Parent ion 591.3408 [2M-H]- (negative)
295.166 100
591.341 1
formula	C15H24N2O4
instrument	Bruker timsTOF Pro 2
collision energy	20 eV
ccs	235.2
